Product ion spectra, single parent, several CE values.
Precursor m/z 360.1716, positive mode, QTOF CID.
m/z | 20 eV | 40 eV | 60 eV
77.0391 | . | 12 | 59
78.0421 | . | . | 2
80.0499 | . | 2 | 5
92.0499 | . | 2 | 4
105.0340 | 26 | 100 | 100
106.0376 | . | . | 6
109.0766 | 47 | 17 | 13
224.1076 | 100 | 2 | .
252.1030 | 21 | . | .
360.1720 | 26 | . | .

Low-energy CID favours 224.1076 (C15H14NO+), whereas high-energy CID favours 105.0340 (C7H5O+).
What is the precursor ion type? [M+H]+. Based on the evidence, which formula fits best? C22H21N3O2. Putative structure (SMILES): O=C(NC(Cc1ccccc1)C(=O)NCc1cccnc1)c1ccccc1. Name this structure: 3-phenyl-2-(phenylformamido)-N-[(pyridin-3-yl)methyl]propanamide.
